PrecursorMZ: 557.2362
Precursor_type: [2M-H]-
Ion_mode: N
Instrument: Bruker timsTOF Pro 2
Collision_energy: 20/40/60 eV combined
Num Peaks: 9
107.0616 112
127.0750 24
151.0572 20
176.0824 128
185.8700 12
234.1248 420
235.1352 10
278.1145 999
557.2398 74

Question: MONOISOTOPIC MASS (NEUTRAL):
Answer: 279.1219
Question: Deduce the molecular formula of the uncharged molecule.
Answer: C13H17N3O4
Question: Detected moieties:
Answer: carboxylic acid, amide, morpholine, pyrimidine
Question: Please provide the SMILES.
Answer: Cc1ncc(C(=O)N2CCOCC2CC(=O)O)c(C)n1
